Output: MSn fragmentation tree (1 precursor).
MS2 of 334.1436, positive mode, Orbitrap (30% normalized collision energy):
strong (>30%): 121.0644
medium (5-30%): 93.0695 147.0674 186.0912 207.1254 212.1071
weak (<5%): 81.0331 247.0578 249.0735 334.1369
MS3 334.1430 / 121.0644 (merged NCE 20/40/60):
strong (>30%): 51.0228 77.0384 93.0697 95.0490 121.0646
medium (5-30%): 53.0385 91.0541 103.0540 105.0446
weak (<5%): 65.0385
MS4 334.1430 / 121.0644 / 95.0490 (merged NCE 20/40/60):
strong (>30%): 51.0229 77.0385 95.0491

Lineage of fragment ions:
C21H20NO3+, minus C13H11NO2 gives C8H9O+, minus C2H2 gives C6H7O+
- Name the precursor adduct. [M+H]+
- Chemical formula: C21H19NO3
- Molecular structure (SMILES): CC(Oc1ccccc1)C(=O)Nc1ccccc1Oc1ccccc1
- Molecule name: 2-phenoxy-N-(2-phenoxyphenyl)propanamide
